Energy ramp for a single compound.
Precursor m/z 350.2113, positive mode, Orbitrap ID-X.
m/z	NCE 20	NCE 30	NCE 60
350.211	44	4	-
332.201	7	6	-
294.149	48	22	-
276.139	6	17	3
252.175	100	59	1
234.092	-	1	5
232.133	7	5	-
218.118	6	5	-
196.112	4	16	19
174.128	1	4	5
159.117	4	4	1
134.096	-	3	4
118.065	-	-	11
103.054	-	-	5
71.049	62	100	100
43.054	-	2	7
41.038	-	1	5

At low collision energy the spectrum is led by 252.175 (C18H22N+); at high energy, 71.049 (C4H7O+) takes over.
ADDUCT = [M+H]+
FORMULA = C23H27NO2
SMILES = CC1(c2ccccc2)CC(C)(C)N(C(=O)C2CCCO2)c2ccccc21
NAME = 2,2,4-trimethyl-4-phenyl-1-(tetrahydro-2-furanylcarbonyl)-1,2,3,4-tetrahydroquinoline
